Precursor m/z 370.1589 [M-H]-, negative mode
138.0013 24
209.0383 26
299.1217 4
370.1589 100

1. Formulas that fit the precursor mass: C12H21N9O5 (-1.0 ppm), C20H25N3O2S (-1.5 ppm), C20H22F5N (-2.9 ppm), C14H30ClN3O4S (+4.4 ppm), C17H26FN3O3S (-4.6 ppm); 35 CHNOPSFCl formulas within 5 ppm
2. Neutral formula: C20H25N3O2S
3. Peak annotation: 299.1217 C17H19N2OS-, 209.0383 C9H9N2O2S-, 138.0013 C6H4NOS-
4. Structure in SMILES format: CCNC(=O)c1cc(NC(=O)N2CCCC2c2cccc(C)c2)c(C)s1
5. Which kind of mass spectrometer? Orbitrap ID-X
6. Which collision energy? NCE 20%
